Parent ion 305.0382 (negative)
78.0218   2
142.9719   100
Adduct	[M-H]-
Formula	C12H11ClN6S
Smiles	n1nnc2ccc(NCCSc3ccc(Cl)cc3)nn12
Instrument	Orbitrap ID-X
Collision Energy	NCE 30
